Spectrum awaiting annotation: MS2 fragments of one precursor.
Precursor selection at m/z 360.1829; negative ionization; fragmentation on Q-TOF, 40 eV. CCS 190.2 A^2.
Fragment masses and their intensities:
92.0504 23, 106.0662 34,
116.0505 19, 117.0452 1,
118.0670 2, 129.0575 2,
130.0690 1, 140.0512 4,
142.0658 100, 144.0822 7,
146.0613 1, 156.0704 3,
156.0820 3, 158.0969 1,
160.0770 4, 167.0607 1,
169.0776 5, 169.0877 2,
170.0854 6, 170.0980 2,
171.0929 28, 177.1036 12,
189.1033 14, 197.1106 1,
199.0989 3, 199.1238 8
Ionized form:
[M-H]-
Neutral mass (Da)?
361.1903
What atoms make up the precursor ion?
C21H22N5O-
Interpret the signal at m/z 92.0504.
C6H6N-
Which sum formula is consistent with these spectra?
C21H23N5O
Present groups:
amide, tertiary amine, benzene ring
Which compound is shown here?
N-(2-methylphenyl)-2-{1-phenyl-1H,4H,5H,6H,7H-[1,2,3]triazolo[4,5-c]pyridin-5-yl}propanamide
Can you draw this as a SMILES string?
Cc1ccccc1NC(=O)C(C)N1CCc2c(nnn2-c2ccccc2)C1
